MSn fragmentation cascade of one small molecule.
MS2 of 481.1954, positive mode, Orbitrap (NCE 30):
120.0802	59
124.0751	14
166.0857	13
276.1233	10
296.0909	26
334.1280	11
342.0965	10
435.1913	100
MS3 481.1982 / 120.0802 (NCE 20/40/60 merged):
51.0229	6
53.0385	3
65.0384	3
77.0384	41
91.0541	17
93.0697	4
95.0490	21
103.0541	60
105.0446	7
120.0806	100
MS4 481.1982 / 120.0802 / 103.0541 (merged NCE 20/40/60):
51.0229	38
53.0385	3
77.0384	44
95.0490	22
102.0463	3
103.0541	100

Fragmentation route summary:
C26H29N2O7+, minus C18H19NO7 gives C8H10N+, minus H3N gives C8H7+
Adduct	[M+H]+
Formula	C26H28N2O7
Smiles	CC(=O)N1CCC2(CC1)CC(=O)c1ccc(OCC(=O)NC(Cc3ccccc3)C(=O)O)cc1O2
